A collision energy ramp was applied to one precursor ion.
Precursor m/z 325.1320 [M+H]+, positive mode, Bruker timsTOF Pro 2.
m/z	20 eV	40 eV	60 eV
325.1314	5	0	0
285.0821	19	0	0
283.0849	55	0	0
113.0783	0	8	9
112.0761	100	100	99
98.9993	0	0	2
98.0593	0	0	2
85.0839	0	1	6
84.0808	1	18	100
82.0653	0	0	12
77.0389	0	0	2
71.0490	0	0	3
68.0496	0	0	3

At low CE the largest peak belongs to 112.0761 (C6H10NO+); by high CE, 84.0808 (C5H10N+) is largest.
fragments	283.0849 C13H16ClN2O3+, 112.0761 C6H10NO+, 84.0808 C5H10N+, 82.0653 C5H8N+
formula	C16H21ClN2O3
smiles	CC(C)Oc1c(Cl)cccc1NC(=O)C1CCCC(=O)N1C
name	N-[3-chloro-2-(propan-2-yloxy)phenyl]-1-methyl-6-oxopiperidine-2-carboxamide
